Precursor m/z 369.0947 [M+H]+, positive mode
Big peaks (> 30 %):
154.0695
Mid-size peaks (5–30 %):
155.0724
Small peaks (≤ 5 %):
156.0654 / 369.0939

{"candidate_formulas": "C16H20N2O4S2 (+2.6 ppm), C19H17ClN4S (+3.2 ppm), C12H16F3N4O4P (+3.5 ppm), C14H22FO6PS (+4.2 ppm); 150 CHNOPSFCl formulas within 10 ppm", "formula": "C16H20N2O4S2", "precursor_ion": "C16H21N2O4S2+", "fragments": "154.0695 C8H12NS+", "rdbe": "8", "smiles": "CCC(C)(NS(=O)(=O)Cc1cccc(C(=O)O)c1)c1nc(C)cs1", "instrument": "Bruker timsTOF Pro 2", "collision_energy": "20 eV", "ccs": "177.6"}
